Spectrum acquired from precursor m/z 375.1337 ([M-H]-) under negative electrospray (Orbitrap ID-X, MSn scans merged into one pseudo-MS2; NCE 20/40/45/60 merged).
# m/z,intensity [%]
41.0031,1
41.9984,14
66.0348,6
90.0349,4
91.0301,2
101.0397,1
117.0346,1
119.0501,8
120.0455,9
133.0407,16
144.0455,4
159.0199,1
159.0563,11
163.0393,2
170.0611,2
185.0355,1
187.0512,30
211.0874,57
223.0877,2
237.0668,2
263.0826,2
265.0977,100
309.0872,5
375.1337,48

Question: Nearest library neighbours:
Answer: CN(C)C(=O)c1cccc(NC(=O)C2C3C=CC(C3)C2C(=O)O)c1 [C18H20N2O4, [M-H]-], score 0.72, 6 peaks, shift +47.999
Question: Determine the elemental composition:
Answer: C22H20N2O4
Question: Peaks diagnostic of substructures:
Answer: 41.9984 = cyanate
Question: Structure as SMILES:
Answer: O=C(Nc1cccc(NC(=O)C2C3CC4OC(=O)C2C4C3)c1)c1ccccc1
